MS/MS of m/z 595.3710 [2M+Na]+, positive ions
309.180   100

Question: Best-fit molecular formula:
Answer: C15H22N6
Question: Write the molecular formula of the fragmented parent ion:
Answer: C30H44N12Na+
Question: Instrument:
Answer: Bruker timsTOF Pro 2
Question: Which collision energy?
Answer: 20/40/60 eV combined
Question: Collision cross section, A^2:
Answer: 234.3
